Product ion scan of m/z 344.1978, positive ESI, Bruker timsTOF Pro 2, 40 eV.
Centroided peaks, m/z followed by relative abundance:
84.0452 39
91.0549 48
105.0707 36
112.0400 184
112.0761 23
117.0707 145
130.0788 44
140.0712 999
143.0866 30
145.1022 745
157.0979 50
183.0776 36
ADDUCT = [M+H]+
NEUTRAL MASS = 343.1896
PRECURSOR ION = C19H26N3O3+
FRAGMENTS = 145.1022 C11H13+; 140.0712 C7H10NO2+; 112.0400 C5H6NO2+
DIAGNOSTIC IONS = 91.0549 = benzyl/tropylium
FORMULA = C19H25N3O3
RDBE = 9
GROUPS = imide; urea; benzene ring
SMILES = C(CCNC(=O)NC1CCCCc2ccccc21)N1C(=O)CCC1=O
NAME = 3-[3-(2,5-dioxopyrrolidin-1-yl)propyl]-1-{6,7,8,9-tetrahydro-5H-benzo[7]annulen-5-yl}urea
